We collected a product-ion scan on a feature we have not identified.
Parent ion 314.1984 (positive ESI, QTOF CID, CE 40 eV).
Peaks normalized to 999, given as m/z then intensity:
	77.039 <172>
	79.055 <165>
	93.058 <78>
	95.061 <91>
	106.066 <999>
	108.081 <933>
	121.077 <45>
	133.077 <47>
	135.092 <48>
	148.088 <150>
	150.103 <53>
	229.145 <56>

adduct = [M+H]+
neutral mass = 313.1903
precursor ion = C17H24N5O+
fragments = 148.088 C8H10N3+, 108.081 C7H10N+, 106.066 C7H8N+, 95.061 C5H7N2+, 77.039 C6H5+
formula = C17H23N5O
rdbe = 9
groups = amide, tertiary amine, pyridine, pyrrolidine, pyrazole
smiles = c1nn(C)cc1C1CN(Cc2cncc(C)c2)CC1C(=O)NC
